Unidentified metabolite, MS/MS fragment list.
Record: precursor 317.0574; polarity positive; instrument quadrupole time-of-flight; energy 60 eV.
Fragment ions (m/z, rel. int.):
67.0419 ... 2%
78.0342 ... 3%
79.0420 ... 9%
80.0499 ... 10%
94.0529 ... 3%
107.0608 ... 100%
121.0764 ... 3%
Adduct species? [M+H]+. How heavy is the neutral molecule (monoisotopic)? 316.0493. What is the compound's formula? C13H11F3N2O2S. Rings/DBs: 8. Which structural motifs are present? aniline nitrogen, sulfonamide, benzene ring, pyridine, aryl fluoride. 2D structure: CCN(c1ccncc1)S(=O)(=O)c1cc(F)c(F)c(F)c1.
